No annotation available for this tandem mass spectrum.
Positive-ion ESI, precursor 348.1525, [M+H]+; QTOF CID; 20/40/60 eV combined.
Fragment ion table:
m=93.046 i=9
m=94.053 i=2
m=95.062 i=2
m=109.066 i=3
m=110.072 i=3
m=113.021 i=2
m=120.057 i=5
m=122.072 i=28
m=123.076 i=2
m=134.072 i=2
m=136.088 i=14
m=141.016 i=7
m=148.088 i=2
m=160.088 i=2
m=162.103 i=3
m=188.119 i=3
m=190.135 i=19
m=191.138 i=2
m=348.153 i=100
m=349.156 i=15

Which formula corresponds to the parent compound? C18H19F2N3O2. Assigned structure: O=C(Nc1cccnc1N1CCC(CO)CC1)c1cc(F)ccc1F.
